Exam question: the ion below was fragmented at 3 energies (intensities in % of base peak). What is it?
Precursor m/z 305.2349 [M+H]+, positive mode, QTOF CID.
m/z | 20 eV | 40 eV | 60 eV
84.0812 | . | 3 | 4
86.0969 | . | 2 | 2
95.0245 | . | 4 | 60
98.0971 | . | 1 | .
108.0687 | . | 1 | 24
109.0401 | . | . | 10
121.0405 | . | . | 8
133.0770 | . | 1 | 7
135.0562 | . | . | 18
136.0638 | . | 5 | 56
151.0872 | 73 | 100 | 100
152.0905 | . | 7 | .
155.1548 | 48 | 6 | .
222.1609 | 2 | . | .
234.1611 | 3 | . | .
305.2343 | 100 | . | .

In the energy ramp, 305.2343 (C17H29N4O+) starts as the base peak and 151.0872 (C8H11N2O+) ends as it.
{"formula": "C17H28N4O", "smiles": "C1C(C)CN(C2CC2)CCN1C(=O)c1c[nH]nc1C(C)(C)C"}
